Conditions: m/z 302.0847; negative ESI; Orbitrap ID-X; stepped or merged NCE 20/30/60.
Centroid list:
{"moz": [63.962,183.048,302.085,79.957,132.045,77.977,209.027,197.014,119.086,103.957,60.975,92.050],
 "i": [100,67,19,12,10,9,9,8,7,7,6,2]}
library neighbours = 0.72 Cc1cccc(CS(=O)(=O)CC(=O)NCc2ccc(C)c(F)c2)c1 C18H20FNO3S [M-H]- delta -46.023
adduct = [M-H]-
formula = C16H17NO3S
precursor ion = C16H16NO3S-
fragments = 209.027 C10H9O3S-, 197.014 C8H7NO3S-, 183.048 C9H11O2S-, 132.045 C8H6NO-, 103.957 C2O3S-, 79.957 O3S-, 77.977 CH2O2S-, 63.962 O2S-
smiles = Cc1ccc(CS(=O)(=O)CC(=O)Nc2ccccc2)cc1
